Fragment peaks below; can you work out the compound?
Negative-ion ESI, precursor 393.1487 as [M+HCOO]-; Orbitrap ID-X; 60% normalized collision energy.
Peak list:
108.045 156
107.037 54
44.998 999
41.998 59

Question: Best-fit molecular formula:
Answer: C18H24N2O3S
Question: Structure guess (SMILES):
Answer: c1ccsc1C(CCO)CCNC(=O)Nc1ccccc1OCC
